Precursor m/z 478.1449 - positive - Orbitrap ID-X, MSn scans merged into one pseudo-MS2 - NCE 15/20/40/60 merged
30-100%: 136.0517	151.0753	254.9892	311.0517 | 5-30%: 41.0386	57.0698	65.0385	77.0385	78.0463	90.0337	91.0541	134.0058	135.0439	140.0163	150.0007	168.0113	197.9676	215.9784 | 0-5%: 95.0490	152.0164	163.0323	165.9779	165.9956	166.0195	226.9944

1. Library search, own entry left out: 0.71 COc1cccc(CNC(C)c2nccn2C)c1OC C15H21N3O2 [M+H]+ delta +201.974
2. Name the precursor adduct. [M+H]+
3. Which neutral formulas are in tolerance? C23H20FN7O2S (-1.5 ppm), C20H29FNO7PS (-2.1 ppm), C17H31Cl2FN3O5P (+2.9 ppm), C22H27N3O5S2 (-3.3 ppm), C15H21F2N9O5S (+4.6 ppm); 164 CHNOPSFCl formulas within 5 ppm
4. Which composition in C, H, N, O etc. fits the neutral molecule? C22H27N3O5S2
5. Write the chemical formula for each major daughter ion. 311.0517 C13H15N2O3S2+; 254.9892 C9H7N2O3S2+; 151.0753 C9H11O2+; 136.0517 C8H8O2+; 91.0541 C7H7+
6. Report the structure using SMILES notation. CCCCN1C(SCC(=O)NCc2cccc(OC)c2OC)=NS(=O)(=O)c2ccccc21
